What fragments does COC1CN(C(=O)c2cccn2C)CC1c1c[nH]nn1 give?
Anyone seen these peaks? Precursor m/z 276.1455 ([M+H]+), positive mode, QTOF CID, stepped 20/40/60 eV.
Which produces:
low: m/z 96.056 [C4H6N3+]	276.146 [C13H18N5O2+]
mid: m/z 80.050 [C5H6N+]	195.088 [C8H11N4O2+]
high: m/z 108.045 [C6H6NO+]
CCS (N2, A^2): 159.8
